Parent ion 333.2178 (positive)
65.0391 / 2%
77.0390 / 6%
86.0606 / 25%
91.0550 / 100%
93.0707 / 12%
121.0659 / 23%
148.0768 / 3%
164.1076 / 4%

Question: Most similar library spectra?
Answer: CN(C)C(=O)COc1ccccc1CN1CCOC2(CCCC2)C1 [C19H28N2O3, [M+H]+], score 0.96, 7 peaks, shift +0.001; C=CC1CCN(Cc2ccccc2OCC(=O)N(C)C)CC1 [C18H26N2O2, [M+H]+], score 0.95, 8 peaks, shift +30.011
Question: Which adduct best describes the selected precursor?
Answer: [M+H]+
Question: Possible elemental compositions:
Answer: C19H28N2O3 (+1.6 ppm), C9H26F2N8O3 (+2.8 ppm), C12H25FN8O2 (+6.2 ppm), C17H27F3N2O (+9.0 ppm); 18 CHNOPSFCl formulas within 10 ppm
Question: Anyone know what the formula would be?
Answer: C19H28N2O3
Question: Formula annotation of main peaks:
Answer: 121.0659 C8H9O+; 91.0550 C7H7+; 86.0606 C4H8NO+
Question: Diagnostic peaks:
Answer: 91.0550 = benzyl/tropylium; 77.0390 = phenyl
Question: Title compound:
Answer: N,N-dimethyl-2-[2-({6-methyl-5-oxa-8-azaspiro[3.5]nonan-8-yl}methyl)phenoxy]acetamide
Question: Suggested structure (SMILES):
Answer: CC1CN(Cc2ccccc2OCC(=O)N(C)C)CC2(CCC2)O1
Question: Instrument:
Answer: Bruker timsTOF Pro 2
Question: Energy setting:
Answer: 60 eV
Question: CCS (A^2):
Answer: 177.4
